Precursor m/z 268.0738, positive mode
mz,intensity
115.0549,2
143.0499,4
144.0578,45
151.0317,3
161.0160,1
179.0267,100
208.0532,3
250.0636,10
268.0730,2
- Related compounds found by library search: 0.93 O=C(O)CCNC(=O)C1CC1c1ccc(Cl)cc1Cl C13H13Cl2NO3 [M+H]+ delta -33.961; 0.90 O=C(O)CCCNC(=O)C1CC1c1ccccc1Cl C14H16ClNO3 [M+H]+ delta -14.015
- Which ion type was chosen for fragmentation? [M+H]+
- So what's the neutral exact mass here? 267.0662
- Determine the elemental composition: C13H14ClNO3
- Assigned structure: O=C(O)CCNC(=O)C1CC1c1ccccc1Cl
- Which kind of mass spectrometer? Bruker timsTOF Pro 2
- Energy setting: 20 eV
- CCS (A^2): 157.6
